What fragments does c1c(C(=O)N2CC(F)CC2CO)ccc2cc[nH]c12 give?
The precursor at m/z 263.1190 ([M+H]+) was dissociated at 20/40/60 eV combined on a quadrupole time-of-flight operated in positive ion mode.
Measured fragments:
Small (≤ 5 %)	102.072 [C5H9FN+]	263.120 [C14H16FN2O2+]
Medium (5–30 %)	89.039 [C4H6FO+]
Large (> 30 %)	116.050 [C5H7FNO+]	144.045 [C6H7FNO2+]
